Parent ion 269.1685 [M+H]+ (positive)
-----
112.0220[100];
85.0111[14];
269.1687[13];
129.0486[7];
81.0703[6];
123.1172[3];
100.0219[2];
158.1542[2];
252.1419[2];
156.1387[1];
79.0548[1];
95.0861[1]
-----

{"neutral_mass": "268.1609", "candidate_formulas": "C14H24N2OS (+1.1 ppm), C19H21F (-5.6 ppm), C10H24N2O6 (-8.3 ppm); 13 CHNOPSFCl formulas within 10 ppm", "formula": "C14H24N2OS", "fragments": "129.0486 C5H9N2S+, 123.1172 C9H15+, 112.0220 C5H6NS+, 81.0703 C6H9+", "smiles": "Cc1ncsc1CNC1CCCCC1CCCO", "name": "3-(2-{[(4-methyl-1,3-thiazol-5-yl)methyl]amino}cyclohexyl)propan-1-ol", "instrument": "Bruker timsTOF Pro 2", "collision_energy": "stepped 20/40/60 eV", "ccs": "162.4"}
